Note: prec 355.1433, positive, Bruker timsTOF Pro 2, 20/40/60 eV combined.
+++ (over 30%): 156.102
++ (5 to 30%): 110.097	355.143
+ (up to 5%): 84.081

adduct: [M+H]+
candidate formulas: C14H24ClFN2O5 (+0.7 ppm), C17H23ClN2O4 (+3.9 ppm), C14H27ClN2O4S (-5.6 ppm); 77 CHNOPSFCl formulas within 10 ppm
formula: C17H23ClN2O4
smiles: COc1cc(Cl)c(C)cc1NC(=O)C(C)N1CCC(C)(C(=O)O)C1
